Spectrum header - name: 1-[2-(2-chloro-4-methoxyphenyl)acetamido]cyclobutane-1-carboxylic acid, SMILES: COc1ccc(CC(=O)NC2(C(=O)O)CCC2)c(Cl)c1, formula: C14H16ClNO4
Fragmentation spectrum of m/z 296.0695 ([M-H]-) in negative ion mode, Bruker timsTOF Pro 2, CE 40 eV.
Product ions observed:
Ion m/z;rel. int.;annotation
173.047;2;C10H7NO2-
114.057;100;C5H8NO2-
96.045;21;C5H6NO-
86.024;14;C3H4NO2-
